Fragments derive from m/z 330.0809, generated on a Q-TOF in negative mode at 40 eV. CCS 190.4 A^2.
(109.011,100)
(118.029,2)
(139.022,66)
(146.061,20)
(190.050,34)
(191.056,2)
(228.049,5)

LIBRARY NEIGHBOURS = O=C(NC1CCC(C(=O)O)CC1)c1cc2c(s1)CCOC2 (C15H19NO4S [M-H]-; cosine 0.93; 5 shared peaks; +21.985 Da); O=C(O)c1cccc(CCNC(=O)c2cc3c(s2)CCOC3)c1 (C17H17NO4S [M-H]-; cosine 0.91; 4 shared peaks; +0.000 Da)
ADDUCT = [M-H]-
NEUTRAL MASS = 331.0878
FORMULA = C17H17NO4S
FRAGMENTS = 228.049 C13H10NOS-; 190.050 C10H8NO3-; 146.061 C9H8NO-; 139.022 C7H7OS-; 109.011 C6H5S-
SMILES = O=C(O)CCc1ccc(NC(=O)c2cc3c(s2)CCOC3)cc1
